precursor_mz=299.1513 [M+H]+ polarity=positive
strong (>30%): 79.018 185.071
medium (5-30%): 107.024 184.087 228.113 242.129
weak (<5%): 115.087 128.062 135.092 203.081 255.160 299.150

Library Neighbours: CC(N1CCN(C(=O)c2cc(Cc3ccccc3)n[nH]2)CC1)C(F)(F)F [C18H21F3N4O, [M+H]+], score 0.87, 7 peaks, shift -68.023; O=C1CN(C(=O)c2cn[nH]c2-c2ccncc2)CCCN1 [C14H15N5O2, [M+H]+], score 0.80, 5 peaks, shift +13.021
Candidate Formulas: C11H21F3N4S (+0.4 ppm), C16H18N4O2 (+3.5 ppm), C21H18N2 (-10.0 ppm); 29 CHNOPSFCl formulas within 10 ppm
Formula: C16H18N4O2
Fragments: 228.113 C13H14N3O+, 185.071 C11H9N2O+, 184.087 C11H10N3+, 107.024 C5H3N2O+, 79.018 C5H3O+
Groups: amide; lactam; benzene ring; piperazine; pyrazole
Smiles: CN1CCN(C(=O)c2cc(Cc3ccccc3)n[nH]2)CC1=O
Name: 4-(3-benzyl-1H-pyrazole-5-carbonyl)-1-methylpiperazin-2-one
Instrument: Bruker timsTOF Pro 2
Collision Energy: 40 eV
